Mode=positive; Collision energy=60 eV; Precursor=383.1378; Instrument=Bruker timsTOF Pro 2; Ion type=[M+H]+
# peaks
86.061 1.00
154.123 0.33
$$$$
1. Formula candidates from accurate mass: C10H20F5N6O2P (-0.1 ppm), C12H26F3N2O4PS (+0.6 ppm), C18H23ClN2O5 (+2.5 ppm); 128 CHNOPSFCl formulas within 10 ppm
2. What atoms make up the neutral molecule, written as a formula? C18H23ClN2O5
3. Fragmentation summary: 154.123 C9H16NO+; 86.061 C4H8NO+
4. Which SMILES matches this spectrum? O=C(O)COc1ccc(NC(=O)C2COCCN2C2CCCC2)cc1Cl
